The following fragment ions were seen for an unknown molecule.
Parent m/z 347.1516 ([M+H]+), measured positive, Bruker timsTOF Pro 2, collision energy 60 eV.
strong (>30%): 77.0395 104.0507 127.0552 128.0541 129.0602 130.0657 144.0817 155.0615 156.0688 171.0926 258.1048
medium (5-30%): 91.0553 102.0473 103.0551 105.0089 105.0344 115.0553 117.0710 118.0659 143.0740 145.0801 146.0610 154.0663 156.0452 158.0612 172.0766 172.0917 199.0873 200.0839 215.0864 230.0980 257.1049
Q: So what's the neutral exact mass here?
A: 346.1430
Q: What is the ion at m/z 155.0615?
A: C10H7N2+
Q: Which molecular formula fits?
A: C20H18N4O2
Q: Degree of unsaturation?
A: 14
Q: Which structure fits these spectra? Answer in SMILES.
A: CC(NC(=O)c1cnnc(-c2ccccc2)c1)(C(N)=O)c1ccccc1
Q: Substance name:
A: 2-phenyl-2-[(6-phenylpyridazin-4-yl)formamido]propanamide
